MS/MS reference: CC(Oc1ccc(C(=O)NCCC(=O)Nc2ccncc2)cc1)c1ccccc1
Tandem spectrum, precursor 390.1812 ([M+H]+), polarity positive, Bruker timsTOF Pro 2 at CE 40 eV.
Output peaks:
95.0607;1.00,105.0703;0.02,121.0291;0.69,149.0714;0.34,192.0660;0.05
